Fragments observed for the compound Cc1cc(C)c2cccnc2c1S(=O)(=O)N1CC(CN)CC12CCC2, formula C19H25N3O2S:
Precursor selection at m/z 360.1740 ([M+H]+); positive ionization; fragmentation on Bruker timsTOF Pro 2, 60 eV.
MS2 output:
High: 141.0581,156.0816 | Mid: 94.0655,117.0578,144.0815,154.0658,155.0740,172.0767
